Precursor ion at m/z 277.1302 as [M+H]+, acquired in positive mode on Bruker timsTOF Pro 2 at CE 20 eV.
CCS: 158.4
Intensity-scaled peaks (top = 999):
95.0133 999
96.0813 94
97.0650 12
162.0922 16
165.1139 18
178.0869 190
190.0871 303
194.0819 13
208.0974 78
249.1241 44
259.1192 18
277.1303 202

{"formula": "C13H16N4O3", "smiles": "O=C(c1ccoc1)N1CCCC(O)(Cn2ccnn2)C1"}
